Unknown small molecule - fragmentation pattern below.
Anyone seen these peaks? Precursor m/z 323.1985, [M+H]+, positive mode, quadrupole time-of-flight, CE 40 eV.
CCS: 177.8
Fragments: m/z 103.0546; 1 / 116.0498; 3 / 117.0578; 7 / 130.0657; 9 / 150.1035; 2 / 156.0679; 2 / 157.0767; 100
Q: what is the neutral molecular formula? C18H22N6. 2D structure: C(C)c1nc2n(n1)CC(NCc1ccn(-c3ccccc3)n1)CC2.
